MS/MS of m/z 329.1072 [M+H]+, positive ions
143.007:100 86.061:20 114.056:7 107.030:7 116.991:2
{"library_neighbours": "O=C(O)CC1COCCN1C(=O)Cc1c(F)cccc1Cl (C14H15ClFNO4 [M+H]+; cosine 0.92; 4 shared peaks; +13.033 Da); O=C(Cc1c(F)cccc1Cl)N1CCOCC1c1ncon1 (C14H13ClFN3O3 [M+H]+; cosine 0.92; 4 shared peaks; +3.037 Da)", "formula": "C15H18ClFN2O3", "smiles": "CC(C)(NC(=O)CN1CCOCC1=O)c1cccc(Cl)c1F", "instrument": "Bruker timsTOF Pro 2", "collision_energy": "60 eV", "ccs": "168.7"}
